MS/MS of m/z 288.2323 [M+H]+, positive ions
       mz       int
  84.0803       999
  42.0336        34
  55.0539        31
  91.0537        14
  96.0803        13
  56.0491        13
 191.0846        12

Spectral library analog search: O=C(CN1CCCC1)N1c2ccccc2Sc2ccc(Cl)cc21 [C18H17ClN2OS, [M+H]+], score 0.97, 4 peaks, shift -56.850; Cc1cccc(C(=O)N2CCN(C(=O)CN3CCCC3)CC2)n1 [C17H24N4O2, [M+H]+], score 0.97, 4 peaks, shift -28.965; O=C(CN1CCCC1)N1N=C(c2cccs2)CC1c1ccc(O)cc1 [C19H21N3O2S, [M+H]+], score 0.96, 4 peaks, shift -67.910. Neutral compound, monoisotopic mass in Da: 287.2249. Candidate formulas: C19H29NO (+0.4 ppm), C16H30FNO2 (-3.6 ppm). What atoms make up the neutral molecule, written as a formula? C19H29NO. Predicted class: Amines. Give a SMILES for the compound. OC(CCN1CCCC1)(c1ccccc1)C1CCCCC1. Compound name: PROCYCLIDINE. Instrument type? Orbitrap ID-X. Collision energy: 60% (normalized).
